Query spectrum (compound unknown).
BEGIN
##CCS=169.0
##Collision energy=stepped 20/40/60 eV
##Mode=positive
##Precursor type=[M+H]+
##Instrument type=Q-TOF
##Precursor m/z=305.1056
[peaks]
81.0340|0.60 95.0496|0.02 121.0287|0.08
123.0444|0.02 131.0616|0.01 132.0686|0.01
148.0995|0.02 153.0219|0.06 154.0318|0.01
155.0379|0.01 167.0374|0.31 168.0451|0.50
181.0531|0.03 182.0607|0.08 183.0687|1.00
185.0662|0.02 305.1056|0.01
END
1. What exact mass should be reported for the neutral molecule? 304.0979
2. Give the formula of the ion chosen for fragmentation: C16H18ClN2O2+
3. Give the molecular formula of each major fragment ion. 183.0687 C9H12ClN2+; 168.0451 C11H6NO+; 81.0340 C5H5O+
4. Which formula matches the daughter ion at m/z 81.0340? C5H5O+
5. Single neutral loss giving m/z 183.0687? C7H6O2
6. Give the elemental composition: C16H17ClN2O2
7. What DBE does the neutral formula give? 9
8. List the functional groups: amide, aniline nitrogen, benzene ring, furan, aryl chloride
9. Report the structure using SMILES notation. CN1CCN(C(=O)CCc2ccco2)c2cc(Cl)ccc21
